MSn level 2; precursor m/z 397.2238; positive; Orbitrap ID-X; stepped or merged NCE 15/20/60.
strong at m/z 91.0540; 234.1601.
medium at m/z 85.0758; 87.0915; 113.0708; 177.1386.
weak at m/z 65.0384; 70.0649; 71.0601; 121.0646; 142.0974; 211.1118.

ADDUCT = [M+H]+
FORMULA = C22H28N4O3
SMILES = COc1cccc(CNC(=O)N2CCN(C(=O)N(C)Cc3ccccc3)CC2)c1
